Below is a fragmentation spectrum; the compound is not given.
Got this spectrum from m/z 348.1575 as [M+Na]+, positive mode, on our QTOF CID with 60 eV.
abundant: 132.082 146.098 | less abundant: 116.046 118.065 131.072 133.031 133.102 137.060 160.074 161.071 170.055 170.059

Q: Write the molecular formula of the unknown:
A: C20H23NO3
Q: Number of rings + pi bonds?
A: 10
Q: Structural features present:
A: amide, methoxy, benzene ring
Q: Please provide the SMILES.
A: COc1cc(C)ccc1OCC(=O)N1c2ccccc2CCC1C
